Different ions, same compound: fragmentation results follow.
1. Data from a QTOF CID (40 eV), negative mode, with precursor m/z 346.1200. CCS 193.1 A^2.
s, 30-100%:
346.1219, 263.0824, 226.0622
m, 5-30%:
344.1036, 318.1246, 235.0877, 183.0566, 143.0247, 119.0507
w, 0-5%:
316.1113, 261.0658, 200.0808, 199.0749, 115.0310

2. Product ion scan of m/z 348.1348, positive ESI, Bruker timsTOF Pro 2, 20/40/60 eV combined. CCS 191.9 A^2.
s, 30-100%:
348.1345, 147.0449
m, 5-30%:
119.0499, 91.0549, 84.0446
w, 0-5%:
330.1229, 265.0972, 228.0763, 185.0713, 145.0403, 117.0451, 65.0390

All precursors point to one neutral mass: 347.1273 from 346.1200 as [M-H]-, 347.1275 from 348.1348 as [M+H]+.
Formula	C20H17N3O3
Fragments	from the [M-H]- precursor, 318.1246 C19H16N3O2-, 226.0622 C12H8N3O2-, 183.0566 C11H7N2O-, 119.0507 C8H7O-
Smiles	Cc1cc(=O)[nH]c(-c2cccc(NC(=O)c3ccc4c(c3)COC4)c2)n1
